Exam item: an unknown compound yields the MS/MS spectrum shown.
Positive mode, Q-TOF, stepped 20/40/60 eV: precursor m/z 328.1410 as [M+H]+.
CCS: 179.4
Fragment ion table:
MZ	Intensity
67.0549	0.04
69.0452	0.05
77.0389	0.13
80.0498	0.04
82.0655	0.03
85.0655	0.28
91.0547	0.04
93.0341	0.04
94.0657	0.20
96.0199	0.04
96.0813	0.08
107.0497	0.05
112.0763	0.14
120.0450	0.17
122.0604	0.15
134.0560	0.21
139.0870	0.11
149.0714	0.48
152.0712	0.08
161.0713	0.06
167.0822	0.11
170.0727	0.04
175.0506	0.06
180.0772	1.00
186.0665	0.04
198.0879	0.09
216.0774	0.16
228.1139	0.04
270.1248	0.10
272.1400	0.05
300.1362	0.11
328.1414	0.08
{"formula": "C16H17N5O3", "smiles": "C(n1cc(-c2nc(-c3ccccc3OC)no2)nn1)C1(C)COC1"}
